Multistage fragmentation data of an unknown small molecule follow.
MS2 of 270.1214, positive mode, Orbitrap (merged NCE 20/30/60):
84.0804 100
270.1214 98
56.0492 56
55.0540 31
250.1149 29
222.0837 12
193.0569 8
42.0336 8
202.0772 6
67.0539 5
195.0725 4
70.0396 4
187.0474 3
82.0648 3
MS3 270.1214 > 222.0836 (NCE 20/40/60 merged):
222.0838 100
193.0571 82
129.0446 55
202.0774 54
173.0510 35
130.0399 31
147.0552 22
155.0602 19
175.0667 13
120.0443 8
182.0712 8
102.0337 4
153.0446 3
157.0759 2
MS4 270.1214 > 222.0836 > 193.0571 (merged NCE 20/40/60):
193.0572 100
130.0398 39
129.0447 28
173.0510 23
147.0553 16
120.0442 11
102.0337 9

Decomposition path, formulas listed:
C13H15F3N3+ -(C2H5F)-> C11H10F2N3+ -(CH3N)-> C10H7F2N2+
adduct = [M+H]+
formula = C13H14F3N3
smiles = FC(F)(F)c1nc2ccccc2n1C1CCNCC1
